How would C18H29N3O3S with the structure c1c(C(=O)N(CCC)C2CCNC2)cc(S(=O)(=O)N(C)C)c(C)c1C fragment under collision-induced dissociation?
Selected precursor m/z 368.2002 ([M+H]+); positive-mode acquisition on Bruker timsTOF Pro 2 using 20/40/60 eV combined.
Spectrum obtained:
77.0386,2
103.0545,8
105.0702,3
119.0496,4
131.0496,6
133.0657,7
138.0138,3
139.0214,2
149.0060,7
149.0603,2
166.0089,12
167.0162,6
195.0118,12
197.0276,7
240.0702,75
368.2014,100
